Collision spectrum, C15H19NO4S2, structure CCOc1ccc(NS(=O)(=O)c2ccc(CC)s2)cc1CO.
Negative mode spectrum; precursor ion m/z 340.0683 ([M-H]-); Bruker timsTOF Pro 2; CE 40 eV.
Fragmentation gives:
111.0277 = 1.000 = C6H7S-
174.9895 = 0.397 = C6H7O2S2-
311.0285 = 0.050 = C13H13NO4S2-
CCS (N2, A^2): 181.6
